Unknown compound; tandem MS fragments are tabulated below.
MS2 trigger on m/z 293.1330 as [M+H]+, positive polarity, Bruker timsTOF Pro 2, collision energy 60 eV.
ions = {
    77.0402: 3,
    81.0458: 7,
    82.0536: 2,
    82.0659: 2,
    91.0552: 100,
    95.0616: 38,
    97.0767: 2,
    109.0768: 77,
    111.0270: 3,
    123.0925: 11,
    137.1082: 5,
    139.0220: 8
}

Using [M+H]+, the arithmetic 293.1330 - 1.0073 gives 292.1257 Da for M.
Neutral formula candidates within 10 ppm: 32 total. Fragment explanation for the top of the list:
C8H20N8S2 +1.7 ppm, 100%
C15H20N2O2S +4.0 ppm, 100%
C10H21ClN6S +6.9 ppm, 100%
Fragment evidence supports C15H20N2O2S and C8H20N8S2 equally; accepted formula C15H20N2O2S at +4.0 ppm with RDBE 7.
Proposed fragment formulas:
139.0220 C7H7OS+, loss of C8H14N2O
123.0925 C7H11N2+, loss of C8H10O2S
109.0768 C6H9N2+, loss of C9H12O2S
95.0616 C5H7N2+, loss of C10H14O2S
91.0552 C7H7+, loss of C8H14N2O2S
Portions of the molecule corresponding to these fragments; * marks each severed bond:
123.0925 *CCn1ccnc1CC
109.0768 *Cn1ccnc1CC
95.0616 *n1ccnc1CC
91.0552 *c1ccc(C)cc1
In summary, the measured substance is CCc1nccn1CCCS(=O)(=O)c1ccc(C)cc1, of composition C15H20N2O2S.
